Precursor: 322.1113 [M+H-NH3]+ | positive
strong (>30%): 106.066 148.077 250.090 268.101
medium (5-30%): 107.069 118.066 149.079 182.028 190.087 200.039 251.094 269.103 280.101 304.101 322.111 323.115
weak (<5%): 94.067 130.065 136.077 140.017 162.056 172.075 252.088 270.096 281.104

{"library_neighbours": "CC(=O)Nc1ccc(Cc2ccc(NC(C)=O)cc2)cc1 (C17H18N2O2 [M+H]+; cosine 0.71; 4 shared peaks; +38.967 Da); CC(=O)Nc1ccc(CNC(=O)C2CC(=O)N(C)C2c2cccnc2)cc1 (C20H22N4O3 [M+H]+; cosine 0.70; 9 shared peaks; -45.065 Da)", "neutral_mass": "338.1300", "candidate_formulas": "C14H16F2N6O2 (+0.9 ppm), C16H22N2O4S (+1.6 ppm), C17H23O5P (+6.7 ppm); 66 CHNOPSFCl formulas within 10 ppm", "formula": "C16H22N2O4S", "fragments": "280.101 C14H18NO3S+; 268.101 C13H18NO3S+; 250.090 C13H16NO2S+; 148.077 C9H10NO+; 106.066 C7H8N+", "smiles": "NC(=O)CCN(C(=O)CS(=O)(=O)C1CCCC1)c1ccccc1", "name": "3-[2-(cyclopentanesulfonyl)-N-phenylacetamido]propanamide", "instrument": "Bruker timsTOF Pro 2", "collision_energy": "20 eV", "ccs": "168.9"}
